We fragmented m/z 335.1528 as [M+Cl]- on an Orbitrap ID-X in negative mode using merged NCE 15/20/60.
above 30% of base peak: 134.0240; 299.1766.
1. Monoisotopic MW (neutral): 300.1838
2. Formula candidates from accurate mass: C8H22F2N8O2 (+0.1 ppm), C15H28ClF3 (+0.8 ppm), C18H24N2O2 (-1.3 ppm), C11H24N8S (-3.5 ppm), C13H27F3N2S (-4.3 ppm); 10 CHNOPSFCl formulas within 5 ppm
3. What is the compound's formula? C18H24N2O2
4. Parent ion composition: C18H24ClN2O2-
5. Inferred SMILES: CC(C)Oc1ccc(NC(=O)C(C(C)C)n2cccc2)cc1
